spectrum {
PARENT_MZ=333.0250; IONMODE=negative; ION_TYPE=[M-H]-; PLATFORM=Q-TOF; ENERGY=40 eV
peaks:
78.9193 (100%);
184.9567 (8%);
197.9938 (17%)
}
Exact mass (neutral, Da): 334.0317. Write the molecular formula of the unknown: C15H15BrN2O2. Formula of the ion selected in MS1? C15H14BrN2O2-. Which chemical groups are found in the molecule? amide; benzene ring; pyridine; aryl bromide. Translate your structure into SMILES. Cc1ccc(C(=O)N(C)c2ccc(Br)c(C)c2)c(=O)[nH]1.
